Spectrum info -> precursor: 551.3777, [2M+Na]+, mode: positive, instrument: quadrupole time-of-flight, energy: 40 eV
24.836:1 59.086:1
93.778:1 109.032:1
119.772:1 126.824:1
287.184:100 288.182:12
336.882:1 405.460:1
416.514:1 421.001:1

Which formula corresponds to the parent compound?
C14H24N4O
Structural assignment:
c1(CCCNC(=O)N2CCCCC2C)cn[nH]c1C
